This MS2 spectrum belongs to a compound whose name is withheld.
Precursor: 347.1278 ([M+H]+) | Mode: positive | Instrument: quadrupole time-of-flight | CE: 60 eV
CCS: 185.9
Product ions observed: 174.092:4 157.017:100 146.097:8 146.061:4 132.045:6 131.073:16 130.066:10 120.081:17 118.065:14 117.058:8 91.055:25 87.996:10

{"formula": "C17H19ClN4O2", "smiles": "Cc1ccc(N2CCC(NC(=O)c3nn(C)c(C)c3Cl)C2=O)cc1"}
